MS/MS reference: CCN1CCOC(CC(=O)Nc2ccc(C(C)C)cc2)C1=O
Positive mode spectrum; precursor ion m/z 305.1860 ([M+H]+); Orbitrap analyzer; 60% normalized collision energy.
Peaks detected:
44.0493,13; 56.0492,6; 70.0647,6; 72.0441,11; 72.0804,21; 86.0596,19; 88.0753,6; 91.0539,43; 100.0753,100; 105.0695,50; 128.0702,71; 146.0597,6
